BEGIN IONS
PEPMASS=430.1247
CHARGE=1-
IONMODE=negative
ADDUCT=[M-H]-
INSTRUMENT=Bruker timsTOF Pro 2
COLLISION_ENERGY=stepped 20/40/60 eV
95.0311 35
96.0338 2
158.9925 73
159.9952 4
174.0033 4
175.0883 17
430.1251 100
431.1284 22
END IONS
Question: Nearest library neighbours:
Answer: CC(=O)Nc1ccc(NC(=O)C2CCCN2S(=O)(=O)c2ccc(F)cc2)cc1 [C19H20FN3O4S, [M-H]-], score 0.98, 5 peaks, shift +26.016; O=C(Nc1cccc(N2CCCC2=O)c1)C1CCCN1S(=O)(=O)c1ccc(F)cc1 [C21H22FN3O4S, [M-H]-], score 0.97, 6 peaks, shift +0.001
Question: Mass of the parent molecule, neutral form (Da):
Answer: 431.1315
Question: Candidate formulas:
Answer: C21H22FN3O4S (+1.1 ppm), C19H24F3N3OS2 (+1.6 ppm), C24H21F4NS (-2.6 ppm), C21H17N7O4 (-5.2 ppm), C18H26NO9P (-5.9 ppm); 210 CHNOPSFCl formulas within 10 ppm
Question: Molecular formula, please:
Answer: C21H22FN3O4S
Question: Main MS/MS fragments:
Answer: 174.0033 C6H5FNO2S-; 158.9925 C6H4FO2S-; 95.0311 C6H4F-
Question: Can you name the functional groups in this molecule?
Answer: amide, lactam, sulfonamide, benzene ring, pyrrolidine, aryl fluoride
Question: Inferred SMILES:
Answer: c1cc(NC(=O)C2CCCN2S(=O)(=O)c2ccc(F)cc2)ccc1N1CCCC1=O
Question: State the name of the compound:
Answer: 1-(4-fluorobenzenesulfonyl)-N-[4-(2-oxopyrrolidin-1-yl)phenyl]pyrrolidine-2-carboxamide
